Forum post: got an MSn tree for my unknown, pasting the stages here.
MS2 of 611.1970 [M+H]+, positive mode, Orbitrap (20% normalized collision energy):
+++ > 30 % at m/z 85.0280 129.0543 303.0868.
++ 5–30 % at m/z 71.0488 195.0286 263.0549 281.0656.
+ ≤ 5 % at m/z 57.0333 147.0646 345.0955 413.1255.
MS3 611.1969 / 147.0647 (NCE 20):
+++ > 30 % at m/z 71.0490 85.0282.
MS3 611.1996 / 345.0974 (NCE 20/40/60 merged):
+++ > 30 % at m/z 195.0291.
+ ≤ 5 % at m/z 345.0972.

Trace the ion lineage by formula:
C28H35O15+, minus C22H24O11 gives C6H11O4+
C28H35O15+, minus C10H18O8 gives C18H17O7+
{"formula": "C28H34O15", "name": "hesperidin", "smiles": "c1(O)cc(C2CC(=O)c3c(O)cc(OC4OC(COC5OC(C)C(O)C(O)C5O)C(O)C(O)C4O)cc3O2)ccc1OC"}
